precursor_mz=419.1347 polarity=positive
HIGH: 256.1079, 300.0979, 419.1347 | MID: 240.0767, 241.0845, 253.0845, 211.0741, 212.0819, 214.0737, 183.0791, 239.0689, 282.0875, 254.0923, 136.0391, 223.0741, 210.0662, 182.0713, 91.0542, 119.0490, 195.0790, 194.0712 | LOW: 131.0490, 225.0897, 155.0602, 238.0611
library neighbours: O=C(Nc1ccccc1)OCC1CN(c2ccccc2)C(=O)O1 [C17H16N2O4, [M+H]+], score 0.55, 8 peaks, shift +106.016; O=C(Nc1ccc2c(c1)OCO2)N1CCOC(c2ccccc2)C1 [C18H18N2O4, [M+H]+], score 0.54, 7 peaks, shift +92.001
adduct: [M+H]+
candidate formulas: C14H28ClFN4O3S2 (-0.3 ppm), C22H18N4O5 (-0.7 ppm), C14H25ClF6N2OS (-1.5 ppm); 104 CHNOPSFCl formulas within 5 ppm
formula: C22H18N4O5
fragments: 256.1079 C14H14N3O2+; 240.0767 C13H10N3O2+; 212.0819 C12H10N3O+
smiles: COc1ccc(-c2ccnc3cc(C(=O)Nc4ccc5c(c4)OCO5)nn23)cc1OC
name: N-(2H-1,3-BENZODIOXOL-5-YL)-7-(3,4-DIMETHOXYPHENYL)PYRAZOLO[1,5-A]PYRIMIDINE-2-CARBOXAMIDE
instrument: Orbitrap ID-X, MSn scans merged into one pseudo-MS2
collision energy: stepped or merged NCE 20/30/40/45/60
